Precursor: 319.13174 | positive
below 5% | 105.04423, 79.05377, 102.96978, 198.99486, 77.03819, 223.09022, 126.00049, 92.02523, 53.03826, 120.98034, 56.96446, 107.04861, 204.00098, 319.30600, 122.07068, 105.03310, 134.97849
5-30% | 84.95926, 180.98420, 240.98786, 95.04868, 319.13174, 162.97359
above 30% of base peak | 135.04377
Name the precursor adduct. [M+H]+. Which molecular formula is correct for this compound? C21H18O3. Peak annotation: 135.04377 C8H7O2+, 95.04868 C6H7O+, 79.05377 C6H7+. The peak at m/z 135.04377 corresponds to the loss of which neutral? C13H12O. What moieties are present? ester; methoxy; benzene ring. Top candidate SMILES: c1(-c2ccc(C)cc2)ccc(OC(=O)c2ccccc2OC)cc1. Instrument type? Orbitrap ID-X. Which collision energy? NCE 15/20/60 merged.
